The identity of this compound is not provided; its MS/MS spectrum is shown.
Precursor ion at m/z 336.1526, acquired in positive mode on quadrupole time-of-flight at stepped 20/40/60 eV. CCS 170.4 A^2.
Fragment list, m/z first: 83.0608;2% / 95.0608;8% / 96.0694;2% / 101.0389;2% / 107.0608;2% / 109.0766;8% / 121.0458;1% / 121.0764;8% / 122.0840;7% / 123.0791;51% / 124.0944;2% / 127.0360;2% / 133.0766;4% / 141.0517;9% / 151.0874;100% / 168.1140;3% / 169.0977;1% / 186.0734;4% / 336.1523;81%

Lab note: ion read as [M+H]+, so M = 336.1526 - 1.0073 = 335.1453 Da.
10 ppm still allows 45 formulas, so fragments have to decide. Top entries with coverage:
C10H19F2N9S +0.3 ppm, 100%
C12H17N9O3 -0.3 ppm, 100%
C14H20F3N3O3 -1.1 ppm, 99%
C17H19F2N3O2 +2.4 ppm, 100%
C10H16F3N9O +7.0 ppm, 100%
Fragments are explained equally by C17H19F2N3O2 and C12H17N9O3; identified formula C17H19F2N3O2 (+2.4 ppm, RDBE 9).
Taking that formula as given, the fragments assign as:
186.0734 C9H10F2NO+, loss of C8H10N2O
141.0517 C8H7F2+, loss of C9H13N3O2
133.0766 C8H9N2+, loss of C9H11F2NO2
122.0840 C7H10N2+, loss of C10H10F2NO2
121.0764 C7H9N2+, loss of C10H11F2NO2
109.0766 C6H9N2+, loss of C11H11F2NO2
95.0608 C5H7N2+, loss of C12H13F2NO2
Pretty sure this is 3-(2,3-difluorophenyl)-N-[3-(4-methyl-1H-imidazol-2-yl)oxolan-3-yl]propanamide, C17H19F2N3O2, SMILES C1COCC1(NC(=O)CCc1cccc(F)c1F)c1nc(C)c[nH]1.
